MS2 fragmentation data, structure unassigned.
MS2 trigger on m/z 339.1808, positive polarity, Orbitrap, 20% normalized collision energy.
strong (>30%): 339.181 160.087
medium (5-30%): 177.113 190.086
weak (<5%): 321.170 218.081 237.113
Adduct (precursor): [M+H]+. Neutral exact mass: 338.1743. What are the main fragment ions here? 321.170 C19H21N4O+, 190.086 C11H12NO2+, 177.113 C9H13N4+, 160.087 C9H10N3+. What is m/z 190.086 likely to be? C11H12NO2+. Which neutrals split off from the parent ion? H2O (water) to 321.170. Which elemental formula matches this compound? C19H22N4O2. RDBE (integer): 11. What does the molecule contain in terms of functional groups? amide; benzene ring; pyridine; imidazole. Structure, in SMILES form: CCOc1ccc(CC(=O)NCCc2nc3cccnc3n2C)cc1. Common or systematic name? 2-(4-ETHOXYPHENYL)-N-(2-{3-METHYL-3H-IMIDAZO[4,5-B]PYRIDIN-2-YL}ETHYL)ACETAMIDE.
